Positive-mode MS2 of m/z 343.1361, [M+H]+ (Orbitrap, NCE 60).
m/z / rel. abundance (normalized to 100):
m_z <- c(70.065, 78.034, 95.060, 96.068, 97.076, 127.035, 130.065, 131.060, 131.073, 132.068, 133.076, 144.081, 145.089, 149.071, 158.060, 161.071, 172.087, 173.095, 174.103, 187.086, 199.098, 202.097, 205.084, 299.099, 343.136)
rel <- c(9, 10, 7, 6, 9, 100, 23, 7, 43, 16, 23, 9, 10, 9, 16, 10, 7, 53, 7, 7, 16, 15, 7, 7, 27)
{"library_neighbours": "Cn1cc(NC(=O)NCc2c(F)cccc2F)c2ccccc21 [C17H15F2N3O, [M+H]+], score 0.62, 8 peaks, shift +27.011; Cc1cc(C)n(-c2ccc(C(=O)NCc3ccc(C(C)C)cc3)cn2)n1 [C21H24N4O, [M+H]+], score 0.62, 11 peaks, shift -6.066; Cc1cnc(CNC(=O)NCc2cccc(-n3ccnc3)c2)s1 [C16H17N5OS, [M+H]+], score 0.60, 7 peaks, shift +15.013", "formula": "C18H16F2N4O", "fragments": "199.098 C11H11N4+; 173.095 C10H11N3+; 127.035 C7H5F2+", "smiles": "Cc1cc(C)n(-c2ccc(C(=O)NCc3cc(F)cc(F)c3)cn2)n1", "name": "N-[(3,5-DIFLUOROPHENYL)METHYL]-6-(3,5-DIMETHYL-1H-PYRAZOL-1-YL)PYRIDINE-3-CARBOXAMIDE"}
